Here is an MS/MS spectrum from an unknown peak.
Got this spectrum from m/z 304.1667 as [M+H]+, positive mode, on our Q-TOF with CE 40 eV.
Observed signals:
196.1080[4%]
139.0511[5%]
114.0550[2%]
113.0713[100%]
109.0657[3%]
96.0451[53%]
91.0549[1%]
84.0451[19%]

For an [M+H]+ ion, the uncharged species has mass 304.1667 - 1.0073 = 303.1594 Da.
For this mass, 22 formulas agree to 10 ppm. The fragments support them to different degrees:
C13H22FN3O4 0.0 ppm, 100%
C9H21N9OS +1.5 ppm, 100%
C16H21N3O3 +3.7 ppm, 100%
C11H22ClN7O +6.6 ppm, 100%
Coverage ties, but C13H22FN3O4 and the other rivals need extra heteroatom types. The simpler C16H21N3O3 is right (+3.7 ppm; RDBE 8).
The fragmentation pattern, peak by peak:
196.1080 C9H14N3O2+, loss of C7H8O
139.0511 C6H7N2O2+, loss of C10H15NO
113.0713 C5H9N2O+, loss of C11H13NO2
109.0657 C7H9O+, loss of C9H13N3O2
96.0451 C5H6NO+, loss of C11H16N2O2
84.0451 C4H6NO+, loss of C12H16N2O2
Rough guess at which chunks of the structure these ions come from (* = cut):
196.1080 *C(C)CNC(=O)NCc1cc(C)on1
139.0511 *C(=O)NCc1cc(C)on1
113.0713 *NCc1cc(C)on1
109.0657 *Oc1ccccc1C
The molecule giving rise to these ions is N(Cc1cc(C)on1)C(=O)NCC(C)Oc1ccccc1C (C16H21N3O3).
